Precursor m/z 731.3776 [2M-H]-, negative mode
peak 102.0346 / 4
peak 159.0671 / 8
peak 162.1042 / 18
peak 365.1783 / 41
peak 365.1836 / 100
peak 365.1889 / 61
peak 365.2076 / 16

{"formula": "C18H22N8O", "smiles": "CC(C)c1nnc2n1CC(NC(=O)Cn1nnc(-c3ccccc3)n1)CC2", "instrument": "Bruker timsTOF Pro 2", "collision_energy": "40 eV", "ccs": "270.5"}
